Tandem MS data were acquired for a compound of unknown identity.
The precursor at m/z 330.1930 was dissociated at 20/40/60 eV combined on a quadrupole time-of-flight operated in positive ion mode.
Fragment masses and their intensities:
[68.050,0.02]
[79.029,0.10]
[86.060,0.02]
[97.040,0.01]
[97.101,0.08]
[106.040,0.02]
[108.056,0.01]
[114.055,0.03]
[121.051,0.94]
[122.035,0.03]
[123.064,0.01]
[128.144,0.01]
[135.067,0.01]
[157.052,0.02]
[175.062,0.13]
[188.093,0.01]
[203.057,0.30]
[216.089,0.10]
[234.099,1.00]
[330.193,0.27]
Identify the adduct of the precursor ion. [M+H]+. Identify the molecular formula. C17H23N5O2. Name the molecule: N-methyl-N-(2-methylcyclohexyl)-3-[3-(pyrimidin-2-yl)-1,2,4-oxadiazol-5-yl]propanamide. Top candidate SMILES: CC1CCCCC1N(C)C(=O)CCc1nc(-c2ncccn2)no1.
